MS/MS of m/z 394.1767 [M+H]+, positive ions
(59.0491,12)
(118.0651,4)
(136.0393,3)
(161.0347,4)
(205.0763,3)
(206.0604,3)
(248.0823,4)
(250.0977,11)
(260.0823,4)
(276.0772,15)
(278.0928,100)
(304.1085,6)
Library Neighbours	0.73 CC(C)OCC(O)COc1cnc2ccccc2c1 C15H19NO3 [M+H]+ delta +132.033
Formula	C22H23N3O4
Fragments	278.0928 C16H12N3O2+, 276.0772 C16H10N3O2+, 59.0491 C3H7O+
Class	Diazanaphthalenes / Benzodiazines
Name	Erlotinib
Smiles	C#Cc1cccc(Nc2ncnc3cc(OCCOC)c(OCCOC)cc23)c1
Instrument	Orbitrap ID-X
Collision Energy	60% (normalized)
